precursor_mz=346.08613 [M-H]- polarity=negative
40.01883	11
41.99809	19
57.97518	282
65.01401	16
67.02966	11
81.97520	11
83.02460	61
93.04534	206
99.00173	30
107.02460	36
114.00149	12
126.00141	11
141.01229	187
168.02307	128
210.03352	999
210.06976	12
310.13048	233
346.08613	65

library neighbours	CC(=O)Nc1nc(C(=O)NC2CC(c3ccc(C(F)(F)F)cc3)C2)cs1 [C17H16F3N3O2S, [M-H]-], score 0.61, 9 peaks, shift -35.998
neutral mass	347.0940
candidate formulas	C14H19F2N3OS2 (-1.0 ppm), C16H17N3O4S (-1.6 ppm), C16H20ClF2NOS (+3.4 ppm); 43 CHNOPSFCl formulas within 5 ppm
formula	C16H17N3O4S
rdbe	10
groups	amide, methoxy, benzene ring, thiazole
smiles	COc1ccc2c(c1)OCCN(C(=O)c1csc(NC(C)=O)n1)C2
name	N-[4-(8-methoxy-2,3,4,5-tetrahydro-1,4-benzoxazepine-4-carbonyl)-1,3-thiazol-2-yl]acetamide
instrument	Orbitrap ID-X
collision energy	merged NCE 20/30/60
